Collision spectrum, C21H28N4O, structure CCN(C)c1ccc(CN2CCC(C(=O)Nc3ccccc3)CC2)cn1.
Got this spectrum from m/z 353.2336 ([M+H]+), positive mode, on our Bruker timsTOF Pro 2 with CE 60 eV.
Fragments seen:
92.0496 (8) C6H6N+; 93.0570 (11) C6H7N+; 94.0667 (37) C6H8N+; 105.0444 (12) C6H5N2+; 106.0662 (8) C7H8N+; 107.0759 (10); 108.0782 (10); 119.0603 (10) C7H7N2+; 121.0778 (42) C7H9N2+; 134.0835 (48) C8H10N2+; 149.1074 (100) C9H13N2+
